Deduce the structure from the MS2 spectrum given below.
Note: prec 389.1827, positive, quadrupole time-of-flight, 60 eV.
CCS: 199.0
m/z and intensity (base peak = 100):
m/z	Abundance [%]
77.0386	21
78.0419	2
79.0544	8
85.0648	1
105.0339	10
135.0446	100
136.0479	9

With [M+H]+ as the ion type, we get M = 389.1827 - 1.0073 = 388.1754.
Candidates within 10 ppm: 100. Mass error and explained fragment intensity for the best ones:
C12H24N10O3S +0.2 ppm, 100%
C16H25FN4O6 -1.0 ppm, 100%
C19H24N4O5 +1.9 ppm, 100%
Tied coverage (C19H24N4O5 / C12H24N10O3S). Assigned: C19H24N4O5 | +1.9 ppm | RDBE 10
Going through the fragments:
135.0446 C8H7O2+, loss of C11H18N4O3; methylenedioxybenzyl or methoxybenzoyl
105.0339 C7H5O+, loss of C12H20N4O4
79.0544 C6H7+, loss of C13H18N4O5
77.0386 C6H5+, loss of C13H20N4O5; phenyl
We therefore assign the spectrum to CCn1c(C2OCCC2C)nn(CC(=O)NCc2ccc3c(c2)OCO3)c1=O, a compound of formula C19H24N4O5.
